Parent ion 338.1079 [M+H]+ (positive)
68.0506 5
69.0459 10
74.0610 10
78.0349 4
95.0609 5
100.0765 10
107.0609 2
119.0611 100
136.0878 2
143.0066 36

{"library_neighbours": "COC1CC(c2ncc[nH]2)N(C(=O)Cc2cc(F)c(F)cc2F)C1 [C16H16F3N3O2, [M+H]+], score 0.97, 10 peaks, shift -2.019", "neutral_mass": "337.0993", "formula": "C16H17ClFN3O2", "fragments": "143.0066 C7H5ClF+, 100.0765 C5H10NO+, 95.0609 C5H7N2+, 74.0610 C3H8NO+, 69.0459 C3H5N2+, 68.0506 C4H6N+", "groups": "amide; methoxy; benzene ring; pyrrolidine; imidazole; aryl fluoride; aryl chloride", "smiles": "COC1CC(c2ncc[nH]2)N(C(=O)Cc2c(F)cccc2Cl)C1", "instrument": "Bruker timsTOF Pro 2", "collision_energy": "40 eV", "ccs": "173.0"}
